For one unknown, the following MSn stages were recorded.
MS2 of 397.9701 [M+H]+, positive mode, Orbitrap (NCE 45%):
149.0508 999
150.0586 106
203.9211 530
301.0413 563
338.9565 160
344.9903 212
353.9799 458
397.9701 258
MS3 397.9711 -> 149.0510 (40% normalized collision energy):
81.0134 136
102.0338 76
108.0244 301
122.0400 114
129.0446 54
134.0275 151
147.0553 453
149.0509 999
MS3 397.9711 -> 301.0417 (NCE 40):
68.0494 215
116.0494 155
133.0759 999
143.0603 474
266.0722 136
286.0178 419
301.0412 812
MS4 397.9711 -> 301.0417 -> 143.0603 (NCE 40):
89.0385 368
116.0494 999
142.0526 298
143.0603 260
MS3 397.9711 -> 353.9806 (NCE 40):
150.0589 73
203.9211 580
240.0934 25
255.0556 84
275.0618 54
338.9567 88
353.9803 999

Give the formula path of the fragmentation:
C15H11BrClFN3O2+ -(C7H5BrClNO2)-> C8H6FN2+
C15H11BrClFN3O2+ -(BrH2O)-> C15H9ClFN3O+
C15H11BrClFN3O2+ -(CO2)-> C14H11BrClFN3+
{"formula": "C15H10BrClFN3O2", "class": "Benzenoids > Benzene and substituted derivatives > Benzoic acids and derivatives", "smiles": "Cn1cnc2c(F)c(Nc3ccc(Br)cc3Cl)c(C(=O)O)cc21"}
